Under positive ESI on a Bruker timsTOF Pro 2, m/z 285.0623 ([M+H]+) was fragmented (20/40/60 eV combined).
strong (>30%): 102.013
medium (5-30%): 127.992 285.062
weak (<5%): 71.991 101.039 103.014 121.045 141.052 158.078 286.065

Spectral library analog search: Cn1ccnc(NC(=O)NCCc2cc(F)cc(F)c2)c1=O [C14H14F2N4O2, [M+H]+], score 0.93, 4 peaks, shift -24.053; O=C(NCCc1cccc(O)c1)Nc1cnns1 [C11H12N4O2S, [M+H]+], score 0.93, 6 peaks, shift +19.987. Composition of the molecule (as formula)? C11H10F2N4OS. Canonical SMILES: O=C(NCCc1cc(F)cc(F)c1)Nc1cnns1.
